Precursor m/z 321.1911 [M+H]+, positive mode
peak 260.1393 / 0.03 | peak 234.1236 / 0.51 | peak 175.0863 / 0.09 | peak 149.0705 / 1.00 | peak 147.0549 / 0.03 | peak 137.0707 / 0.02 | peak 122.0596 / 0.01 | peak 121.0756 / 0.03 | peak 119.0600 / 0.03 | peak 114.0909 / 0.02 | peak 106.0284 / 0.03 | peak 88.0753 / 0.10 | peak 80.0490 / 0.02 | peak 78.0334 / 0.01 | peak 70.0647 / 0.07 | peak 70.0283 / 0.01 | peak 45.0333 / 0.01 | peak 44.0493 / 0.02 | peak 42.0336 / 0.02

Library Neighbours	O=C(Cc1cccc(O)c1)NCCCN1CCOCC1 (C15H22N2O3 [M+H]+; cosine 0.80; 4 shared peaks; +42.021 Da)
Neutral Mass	320.1848
Formula	C16H24N4O3
Smiles	O=C(c1ccc(N2CCN(CCO)CC2)nc1)N1CCOCC1
Instrument	Orbitrap ID-X
Collision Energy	NCE 60
